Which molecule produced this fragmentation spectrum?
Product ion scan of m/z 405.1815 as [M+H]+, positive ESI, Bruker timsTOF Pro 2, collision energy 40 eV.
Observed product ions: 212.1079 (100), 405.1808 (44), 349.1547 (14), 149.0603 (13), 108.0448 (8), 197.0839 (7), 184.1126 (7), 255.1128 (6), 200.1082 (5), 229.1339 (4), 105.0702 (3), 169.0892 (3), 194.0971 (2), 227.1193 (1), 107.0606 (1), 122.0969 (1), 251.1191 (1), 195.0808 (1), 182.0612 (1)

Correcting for [M+H]+, the parent compound comes out at 405.1815 - 1.0073 = 404.1742 Da.
How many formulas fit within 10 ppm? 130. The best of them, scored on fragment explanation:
C17H24N8O2S -0.2 ppm, 92%
C21H25FN2O5 -1.3 ppm, 92%
C24H24N2O4 +1.5 ppm, 100%
C12H24F4N8OS +3.0 ppm, 96%
Note: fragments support C24H24N2O4 best. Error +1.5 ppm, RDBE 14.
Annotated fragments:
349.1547 C21H21N2O3+, loss of C3H4O
255.1128 C15H15N2O2+, loss of C9H10O2
212.1079 C14H14NO+, loss of C10H11NO3
197.0839 C13H11NO+, loss of C11H14NO3
184.1126 C13H14N+, loss of C11H11NO4
149.0603 C9H9O2+, loss of C15H16N2O2
108.0448 C6H6NO+, loss of C18H19NO3
Substructure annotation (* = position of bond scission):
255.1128 *C(=O)NCc1ccc(Oc2cc(C)ccc2C)nc1
212.1079 *Cc1ccc(Oc2cc(C)ccc2C)nc1
197.0839 *c1ccc(Oc2cc(C)ccc2C)nc1
149.0603 *Cc1ccc2c(c1)OCCO2
Spectrum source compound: Cc1ccc(C)c(Oc2ccc(CNC(=O)Cc3ccc4c(c3)OCCO4)cn2)c1, C24H24N2O4.
